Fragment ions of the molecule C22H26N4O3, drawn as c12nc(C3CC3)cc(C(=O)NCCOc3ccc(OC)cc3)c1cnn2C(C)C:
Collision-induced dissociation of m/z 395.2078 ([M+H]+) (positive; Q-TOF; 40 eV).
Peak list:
(158.0719 15%) [C9H8N3+] (159.0788 8%) (173.0955 100%) (186.0670 28%) [C10H8N3O+] (187.1111 20%) (215.1424 24%) (229.1092 33%) [C12H13N4O+] (353.1615 47%) [C19H21N4O3+]
Collision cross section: 196.7
